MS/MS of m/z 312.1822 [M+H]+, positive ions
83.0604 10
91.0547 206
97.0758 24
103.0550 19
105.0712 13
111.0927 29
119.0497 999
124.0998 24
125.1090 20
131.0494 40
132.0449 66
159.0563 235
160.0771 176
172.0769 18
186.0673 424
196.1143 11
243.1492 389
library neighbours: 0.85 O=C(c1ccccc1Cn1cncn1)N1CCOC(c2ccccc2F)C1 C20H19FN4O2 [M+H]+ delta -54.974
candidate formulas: C17H21N5O (+1.0 ppm), C14H30FNOS2 (-1.2 ppm), C13H26FNO6 (+1.6 ppm), C13H29NO5S (-5.5 ppm); 20 CHNOPSFCl formulas within 10 ppm
formula: C17H21N5O
name: 1-cyclopropyl-4-{2-[(1H-1,2,4-triazol-1-yl)methyl]benzoyl}piperazine
smiles: O=C(c1ccccc1Cn1cncn1)N1CCN(C2CC2)CC1
instrument: Bruker timsTOF Pro 2
collision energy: 40 eV
ccs: 175.5
